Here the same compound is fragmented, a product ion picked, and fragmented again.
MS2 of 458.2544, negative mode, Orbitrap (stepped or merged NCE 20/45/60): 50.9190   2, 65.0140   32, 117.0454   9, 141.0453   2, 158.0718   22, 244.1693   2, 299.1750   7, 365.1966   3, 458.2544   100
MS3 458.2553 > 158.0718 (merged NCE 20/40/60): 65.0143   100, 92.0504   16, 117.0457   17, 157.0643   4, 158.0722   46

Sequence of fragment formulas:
C27H32N5O2- -(C18H24N2O2)-> C9H8N3-
Adduct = [M-H]-
Formula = C27H33N5O2
Class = Azoles / Pyrazoles
Smiles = Nc1c(C(=O)NCc2ccc(C(=O)NCCCC3CCCCC3)cc2)cnn1-c1ccccc1
